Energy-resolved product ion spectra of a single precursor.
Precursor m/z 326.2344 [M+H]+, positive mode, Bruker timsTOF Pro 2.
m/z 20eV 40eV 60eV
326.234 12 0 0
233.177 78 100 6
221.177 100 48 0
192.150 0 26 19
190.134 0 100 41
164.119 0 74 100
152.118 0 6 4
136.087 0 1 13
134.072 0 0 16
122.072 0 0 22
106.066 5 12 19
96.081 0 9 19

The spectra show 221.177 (C12H21N4+) as the strongest signal at low energy, with 164.119 (C9H14N3+) taking its place at high energy.
Identify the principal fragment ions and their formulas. 233.177 C13H21N4+, 221.177 C12H21N4+, 192.150 C11H18N3+, 190.134 C11H16N3+, 164.119 C9H14N3+, 136.087 C7H10N3+, 134.072 C7H8N3+, 122.072 C6H8N3+. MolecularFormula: C19H27N5. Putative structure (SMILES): c1cc(CCN2CCCC(c3nnc4n3CCCCC4)C2)ccn1.
